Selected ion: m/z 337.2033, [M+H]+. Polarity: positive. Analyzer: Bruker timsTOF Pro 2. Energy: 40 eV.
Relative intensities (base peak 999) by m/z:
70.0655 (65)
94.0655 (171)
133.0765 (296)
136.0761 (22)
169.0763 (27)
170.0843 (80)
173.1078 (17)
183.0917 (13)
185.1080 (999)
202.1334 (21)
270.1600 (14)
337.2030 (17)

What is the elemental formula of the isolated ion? C20H25N4O+
Dominant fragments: 185.1080 C12H13N2+; 170.0843 C11H10N2+; 133.0765 C8H9N2+; 94.0655 C6H8N+; 70.0655 C4H8N+
Any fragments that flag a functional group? 70.0655 = pyrrolinium (proline/pyrrolidine immonium)
Write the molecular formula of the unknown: C20H24N4O
Ring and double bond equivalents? 11
Library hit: 1-[2-(1-methyl-1H-1,3-benzodiazol-2-yl)pyrrolidin-1-yl]-3-(1H-pyrrol-1-yl)butan-1-one
Elucidated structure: CC(CC(=O)N1CCCC1c1nc2ccccc2n1C)n1cccc1
